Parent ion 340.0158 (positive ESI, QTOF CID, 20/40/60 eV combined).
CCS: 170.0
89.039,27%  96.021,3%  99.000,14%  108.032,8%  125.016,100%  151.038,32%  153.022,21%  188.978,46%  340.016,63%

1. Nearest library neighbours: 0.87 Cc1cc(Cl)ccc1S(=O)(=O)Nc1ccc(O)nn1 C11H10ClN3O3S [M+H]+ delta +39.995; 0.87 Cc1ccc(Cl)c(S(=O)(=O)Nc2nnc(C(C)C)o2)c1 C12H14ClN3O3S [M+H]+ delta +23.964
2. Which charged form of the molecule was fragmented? [M+H]+
3. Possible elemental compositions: C7H13F3N3O3PS2 (-0.8 ppm), C12H8ClFN5O2P (-0.9 ppm), C13H10ClN3O4S (+1.4 ppm), C12H5N9S2 (-7.1 ppm); 109 CHNOPSFCl formulas within 10 ppm
4. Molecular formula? C13H10ClN3O4S
5. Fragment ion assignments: 188.978 C7H6ClO2S+; 125.016 C7H6Cl+; 89.039 C7H5+
6. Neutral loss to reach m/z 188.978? C6H5N3O2
7. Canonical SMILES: N(c1nnc(-c2ccco2)o1)S(=O)(=O)c1cc(C)ccc1Cl
